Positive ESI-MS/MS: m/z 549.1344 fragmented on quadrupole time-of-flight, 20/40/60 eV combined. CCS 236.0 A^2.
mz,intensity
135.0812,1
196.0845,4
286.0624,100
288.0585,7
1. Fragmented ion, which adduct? [2M+Na]+
2. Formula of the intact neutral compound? C12H13N3O2S
3. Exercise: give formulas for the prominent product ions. 196.0845 C10H11N3Na+
4. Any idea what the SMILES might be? Cc1ccc(-n2cnnc2SCC(=O)O)cc1C
